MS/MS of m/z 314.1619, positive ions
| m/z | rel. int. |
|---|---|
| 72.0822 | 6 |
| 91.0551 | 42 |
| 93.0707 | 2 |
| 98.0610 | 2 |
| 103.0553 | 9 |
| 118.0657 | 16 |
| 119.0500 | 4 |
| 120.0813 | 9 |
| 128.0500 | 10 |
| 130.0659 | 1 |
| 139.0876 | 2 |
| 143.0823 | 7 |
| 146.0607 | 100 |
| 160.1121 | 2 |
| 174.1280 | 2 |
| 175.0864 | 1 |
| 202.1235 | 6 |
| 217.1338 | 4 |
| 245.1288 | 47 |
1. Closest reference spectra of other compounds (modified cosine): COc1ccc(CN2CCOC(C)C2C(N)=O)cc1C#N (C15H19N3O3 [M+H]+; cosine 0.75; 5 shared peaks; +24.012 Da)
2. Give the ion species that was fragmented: [M+H]+
3. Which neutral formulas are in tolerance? C13H20FN5O3 (-1.3 ppm), C16H19N5O2 (+2.4 ppm), C16H27NOS2 (+3.9 ppm), C11H25FN3O4P (-6.5 ppm); 28 CHNOPSFCl formulas within 10 ppm
4. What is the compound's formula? C16H19N5O2
5. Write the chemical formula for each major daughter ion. 245.1288 C14H17N2O2+; 146.0607 C9H8NO+; 128.0500 C9H6N+; 118.0657 C8H8N+; 91.0551 C7H7+
6. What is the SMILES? CC(C)C1NC(=O)N(Cc2ccc(Cn3cncn3)cc2)C1=O
7. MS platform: Bruker timsTOF Pro 2
8. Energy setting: 40 eV
9. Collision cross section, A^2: 179.8
